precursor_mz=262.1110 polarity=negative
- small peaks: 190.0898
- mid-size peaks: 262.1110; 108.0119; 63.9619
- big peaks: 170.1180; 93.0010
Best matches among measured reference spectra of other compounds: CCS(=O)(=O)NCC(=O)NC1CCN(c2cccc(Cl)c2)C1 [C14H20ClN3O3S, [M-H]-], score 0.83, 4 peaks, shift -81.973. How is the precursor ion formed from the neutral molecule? [M-H]-. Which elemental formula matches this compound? C11H21NO4S. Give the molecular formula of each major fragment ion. 170.1180 C9H16NO2-; 108.0119 C2H6NO2S-; 93.0010 C2H5O2S-; 63.9619 O2S-. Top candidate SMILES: CCS(=O)(=O)NC(CC1CCCCC1)C(=O)O. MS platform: Orbitrap ID-X. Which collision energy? 30% (normalized).
